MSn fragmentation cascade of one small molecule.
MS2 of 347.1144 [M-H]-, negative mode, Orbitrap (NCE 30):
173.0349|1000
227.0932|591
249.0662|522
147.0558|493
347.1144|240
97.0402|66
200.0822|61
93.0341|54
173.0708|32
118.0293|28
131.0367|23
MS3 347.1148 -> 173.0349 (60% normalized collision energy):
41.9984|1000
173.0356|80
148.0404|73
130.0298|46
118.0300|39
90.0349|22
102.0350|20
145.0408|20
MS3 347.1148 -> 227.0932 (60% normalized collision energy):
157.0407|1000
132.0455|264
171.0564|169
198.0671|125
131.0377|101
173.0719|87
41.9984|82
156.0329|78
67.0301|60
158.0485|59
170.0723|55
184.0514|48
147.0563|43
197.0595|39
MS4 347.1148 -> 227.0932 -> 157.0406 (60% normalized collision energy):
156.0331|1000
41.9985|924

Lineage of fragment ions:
C19H15N4O3- -(C10H10N2O)-> C9H5N2O2-
{"formula": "C19H16N4O3", "smiles": "Cn1cc(Oc2ccccc2C(=O)Nc2ccc3c(c2)CC(=O)N3)cn1"}
